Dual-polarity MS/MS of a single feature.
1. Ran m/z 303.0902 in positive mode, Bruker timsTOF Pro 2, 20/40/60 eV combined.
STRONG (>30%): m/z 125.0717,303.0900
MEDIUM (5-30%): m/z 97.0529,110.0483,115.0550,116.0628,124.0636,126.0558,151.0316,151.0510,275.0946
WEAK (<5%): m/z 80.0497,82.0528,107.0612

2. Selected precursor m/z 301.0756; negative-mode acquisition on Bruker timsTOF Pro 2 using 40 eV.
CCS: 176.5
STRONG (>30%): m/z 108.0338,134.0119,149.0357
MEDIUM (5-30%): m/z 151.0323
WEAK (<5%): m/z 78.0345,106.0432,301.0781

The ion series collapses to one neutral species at 302.0829 from 303.0902 as [M+H]+, 302.0829 from 301.0756 as [M-H]-.
Formula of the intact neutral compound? C16H15ClN2O2
Top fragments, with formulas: from the [M+H]+ precursor, 151.0510 C7H7N2O2+; 125.0717 C6H9N2O+; 124.0636 C6H8N2O+; 116.0628 C9H8+; 115.0550 C9H7+
SMILES: Cn1cc(NC(=O)C2(c3cccc(Cl)c3)CC2)ccc1=O
